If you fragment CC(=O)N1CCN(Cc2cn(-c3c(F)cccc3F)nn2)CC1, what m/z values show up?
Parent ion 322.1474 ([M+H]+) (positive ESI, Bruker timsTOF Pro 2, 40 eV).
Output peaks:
80.0508 5
86.0611 7
87.0929 11
95.0620 9
99.0927 30
106.0663 7
112.0766 24
119.0301 5
120.0256 5
123.0925 6
126.0349 20
140.0317 36
141.1031 41
146.0409 36
154.0419 11
166.0470 100
168.0626 4
174.0471 4
195.0741 4
208.0816 10
